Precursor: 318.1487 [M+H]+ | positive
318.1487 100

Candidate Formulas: C13H20F5NO2 (0.0 ppm), C21H19NO2 (-0.5 ppm), C12H21FN5O2P (-0.8 ppm), C8H24ClN7O2S (+4.3 ppm), C14H16FN7O (+4.4 ppm); 22 CHNOPSFCl formulas within 5 ppm
Formula: C21H19NO2
Instrument: Orbitrap ID-X
Collision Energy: NCE 20%
